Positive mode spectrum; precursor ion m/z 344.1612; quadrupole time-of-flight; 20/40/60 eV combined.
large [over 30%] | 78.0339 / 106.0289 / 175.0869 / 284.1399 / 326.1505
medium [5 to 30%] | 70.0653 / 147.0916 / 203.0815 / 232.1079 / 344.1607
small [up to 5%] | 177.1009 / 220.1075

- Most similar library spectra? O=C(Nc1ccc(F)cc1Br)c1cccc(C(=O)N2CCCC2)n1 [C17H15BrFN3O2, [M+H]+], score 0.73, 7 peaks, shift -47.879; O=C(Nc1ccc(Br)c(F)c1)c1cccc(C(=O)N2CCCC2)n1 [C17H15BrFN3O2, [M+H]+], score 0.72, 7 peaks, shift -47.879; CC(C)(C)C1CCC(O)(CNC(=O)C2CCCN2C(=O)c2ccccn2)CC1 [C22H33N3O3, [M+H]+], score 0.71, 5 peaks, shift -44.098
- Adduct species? [M+H]+
- Monoisotopic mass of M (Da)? 343.1532
- Neutral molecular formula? C18H21N3O4
- Peak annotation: 326.1505 C18H20N3O3+; 284.1399 C16H18N3O2+; 203.0815 C11H11N2O2+; 175.0869 C10H11N2O+; 147.0916 C9H11N2+; 106.0289 C6H4NO+; 78.0339 C5H4N+; 70.0653 C4H8N+
- Note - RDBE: 10
- SMILES: O=C(O)C1C2CCN(C(=O)c3cccc(C(=O)N4CCCC4)n3)CC21
